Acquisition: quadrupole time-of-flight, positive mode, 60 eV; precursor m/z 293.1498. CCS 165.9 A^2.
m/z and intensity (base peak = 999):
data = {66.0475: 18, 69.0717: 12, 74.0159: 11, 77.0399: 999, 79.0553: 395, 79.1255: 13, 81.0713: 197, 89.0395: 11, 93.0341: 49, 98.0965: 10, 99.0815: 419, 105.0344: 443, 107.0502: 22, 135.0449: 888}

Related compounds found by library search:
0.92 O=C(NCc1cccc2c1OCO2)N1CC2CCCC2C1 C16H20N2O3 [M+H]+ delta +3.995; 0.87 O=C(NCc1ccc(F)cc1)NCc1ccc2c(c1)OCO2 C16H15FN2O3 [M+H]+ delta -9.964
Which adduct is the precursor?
[M+H]+
Q: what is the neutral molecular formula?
C15H20N2O4
Determine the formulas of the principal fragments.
135.0449 C8H7O2+, 105.0344 C7H5O+, 99.0815 C6H11O+, 79.0553 C6H7+, 77.0399 C6H5+
Are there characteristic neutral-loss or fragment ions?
77.0399 = phenyl
In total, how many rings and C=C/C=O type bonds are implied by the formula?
7
Proposed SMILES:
O=C(NCc1cccc2c1OCO2)NCC1CCOCC1
